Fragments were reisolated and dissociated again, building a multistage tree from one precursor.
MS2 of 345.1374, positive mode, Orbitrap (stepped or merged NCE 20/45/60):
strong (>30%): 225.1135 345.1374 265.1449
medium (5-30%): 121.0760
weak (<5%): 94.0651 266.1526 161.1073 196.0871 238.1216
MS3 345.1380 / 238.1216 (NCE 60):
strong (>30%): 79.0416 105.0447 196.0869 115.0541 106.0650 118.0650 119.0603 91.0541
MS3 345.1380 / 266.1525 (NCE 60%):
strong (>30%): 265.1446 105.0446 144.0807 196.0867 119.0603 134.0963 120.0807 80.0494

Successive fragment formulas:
C17H21N4O2S+, minus CH3O2S gives C16H18N4+
Q: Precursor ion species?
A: [M+H]+
Q: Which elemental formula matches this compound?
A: C17H20N4O2S
Q: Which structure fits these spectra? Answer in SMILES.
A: CS(=O)(=O)C1CCN(c2nc(-c3cccnc3)nc3c2CCC3)C1
